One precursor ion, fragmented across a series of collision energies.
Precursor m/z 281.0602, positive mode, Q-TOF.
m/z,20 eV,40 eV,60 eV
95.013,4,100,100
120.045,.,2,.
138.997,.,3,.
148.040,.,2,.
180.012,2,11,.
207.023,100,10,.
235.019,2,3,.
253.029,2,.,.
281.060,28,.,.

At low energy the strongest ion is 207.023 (C9H7N2O2S+), but at high energy 95.013 (C5H3O2+) outgrows it.
1. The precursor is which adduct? [M+H]+
2. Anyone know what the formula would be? C12H12N2O4S
3. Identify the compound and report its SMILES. CCOC(=O)Cc1csc(NC(=O)c2ccco2)n1
